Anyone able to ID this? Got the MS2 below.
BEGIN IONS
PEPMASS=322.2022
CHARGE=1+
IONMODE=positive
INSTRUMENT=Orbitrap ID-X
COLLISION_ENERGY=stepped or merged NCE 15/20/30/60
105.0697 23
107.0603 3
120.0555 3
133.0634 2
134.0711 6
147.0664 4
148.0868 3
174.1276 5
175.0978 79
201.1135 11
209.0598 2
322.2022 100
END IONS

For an [M+H]+ ion, the uncharged species has mass 322.2022 - 1.0073 = 321.1949 Da.
Neutral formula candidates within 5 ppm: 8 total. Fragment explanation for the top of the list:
C11H24F5N5 -0.8 ppm, 0%
C19H23N5 -1.3 ppm, 98%
C18H27NO4 +2.8 ppm, 19%
C16H24FN5O -4.9 ppm, 98%
Candidate C19H23N5 preferred (-1.3 ppm, RDBE 11); candidates such as C16H24FN5O achieve the same coverage only with more heteroatom kinds.
With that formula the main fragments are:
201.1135 C11H13N4+, loss of C8H11N
175.0978 C9H11N4+, loss of C10H13N
174.1276 C12H16N+, loss of C7H8N4
147.0664 C7H7N4+, loss of C12H17N
134.0711 C7H8N3+, loss of C12H16N2
105.0697 C8H9+, loss of C11H15N5
Rough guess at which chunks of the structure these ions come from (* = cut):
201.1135 *CCN(CC*)c1nccn2nc(C)cc12
174.1276 *CCN(CC*)CCc1ccccc1
147.0664 *N(*)c1nccn2nc(C)cc12
134.0711 *c1nccn2nc(C)cc12
In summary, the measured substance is C(CN1CCN(c2nccn3nc(C)cc23)CC1)c1ccccc1, of composition C19H23N5.
